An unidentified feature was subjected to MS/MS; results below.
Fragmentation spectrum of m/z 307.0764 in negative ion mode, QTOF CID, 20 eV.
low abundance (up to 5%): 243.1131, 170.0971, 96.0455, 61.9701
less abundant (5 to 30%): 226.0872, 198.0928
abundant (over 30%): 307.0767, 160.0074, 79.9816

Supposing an [M-H]- ion, M works out to 307.0764 + 1.0073 = 308.0837 Da.
10 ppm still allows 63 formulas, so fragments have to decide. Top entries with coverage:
C11H17FN2O5S -1.8 ppm, 100%
C14H16N2O4S +1.9 ppm, 100%
C9H17ClN6O2S +4.7 ppm, 100%
C8H17N6O3PS +5.3 ppm, 100%
Parsimony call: C14H16N2O4S (+1.9 ppm, RDBE 8) beats C11H17FN2O5S, which covers the fragments equally but needs more heteroatom kinds.
Explained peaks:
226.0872 C14H12NO2-, loss of H3NO2S
198.0928 C13H12NO-, loss of CH3NO3S
160.0074 C5H6NO3S-, loss of C9H9NO
79.9816 H2NO2S-, loss of C14H13NO2
The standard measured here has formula C14H16N2O4S and structure CCc1ccc(NC(=O)c2cc(S(N)(=O)=O)c(C)o2)cc1.
